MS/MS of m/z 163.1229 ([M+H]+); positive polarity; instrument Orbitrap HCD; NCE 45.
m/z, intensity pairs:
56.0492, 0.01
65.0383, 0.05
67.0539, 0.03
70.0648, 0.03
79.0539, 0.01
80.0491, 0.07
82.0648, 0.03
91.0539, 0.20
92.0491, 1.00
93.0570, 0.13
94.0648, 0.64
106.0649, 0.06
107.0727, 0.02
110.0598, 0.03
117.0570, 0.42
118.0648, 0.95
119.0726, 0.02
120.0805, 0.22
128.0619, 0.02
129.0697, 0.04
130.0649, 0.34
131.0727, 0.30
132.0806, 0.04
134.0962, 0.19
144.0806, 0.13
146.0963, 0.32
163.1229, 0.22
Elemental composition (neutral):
C10H14N2
Structure, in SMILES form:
c1cncc(C2CCCCN2)c1
Most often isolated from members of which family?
Solanaceae
